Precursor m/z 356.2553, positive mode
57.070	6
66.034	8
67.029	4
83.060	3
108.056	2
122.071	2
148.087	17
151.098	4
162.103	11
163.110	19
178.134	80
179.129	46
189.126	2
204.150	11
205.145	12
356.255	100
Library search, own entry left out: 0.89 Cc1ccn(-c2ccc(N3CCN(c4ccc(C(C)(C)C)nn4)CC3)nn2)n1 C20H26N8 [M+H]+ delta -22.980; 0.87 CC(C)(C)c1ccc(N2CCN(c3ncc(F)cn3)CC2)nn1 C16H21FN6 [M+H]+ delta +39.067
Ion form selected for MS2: [M+H]+
Which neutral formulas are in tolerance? C15H34FN3O5 (-0.6 ppm), C19H29N7 (-1.2 ppm), C16H35F2N3OS (+3.2 ppm), C13H34ClN7O2 (+5.0 ppm); 8 CHNOPSFCl formulas within 5 ppm
MolecularFormula: C19H29N7
Note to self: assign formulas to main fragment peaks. 205.145 C11H17N4+; 179.129 C9H15N4+; 178.134 C10H16N3+; 163.110 C9H13N3+; 148.087 C8H10N3+
Loss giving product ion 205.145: C8H13N3
What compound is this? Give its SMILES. CCNc1cc(C)nc(N2CCN(c3ccc(C(C)(C)C)nn3)CC2)n1
Can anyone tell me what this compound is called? 2-[4-(6-tert-butylpyridazin-3-yl)piperazin-1-yl]-N-ethyl-6-methylpyrimidin-4-amine
Instrument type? Orbitrap ID-X, MSn scans merged into one pseudo-MS2
Collision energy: stepped or merged NCE 15/20/40/45/60
